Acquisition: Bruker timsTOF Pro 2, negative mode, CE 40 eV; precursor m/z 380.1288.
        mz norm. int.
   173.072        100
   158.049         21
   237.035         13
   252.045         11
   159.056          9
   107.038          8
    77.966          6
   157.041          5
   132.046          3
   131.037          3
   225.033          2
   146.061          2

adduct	[M-H]-
formula	C17H23N3O5S
groups	carboxylic acid; methoxy; sulfonamide; benzene ring; pyrazole
smiles	CCC(C)CC(NS(=O)(=O)c1cnn(-c2ccccc2OC)c1)C(=O)O
